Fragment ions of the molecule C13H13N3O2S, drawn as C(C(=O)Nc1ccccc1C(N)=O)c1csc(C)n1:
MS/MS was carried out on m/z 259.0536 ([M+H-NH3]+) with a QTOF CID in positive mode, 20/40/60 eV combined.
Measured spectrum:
abundant, > 30 %: 112.022 [C5H6NS+],259.054 [C13H11N2O2S+]. less abundant, 5–30 %: 70.995,120.045 [C7H6NO+]. low abundance, ≤ 5 %: 92.050 [C6H6N+],114.018,128.050 [C9H6N+],140.017 [C6H6NOS+],146.024 [C8H4NO2+],172.022,184.062,200.017 [C11H6NOS+],218.027.
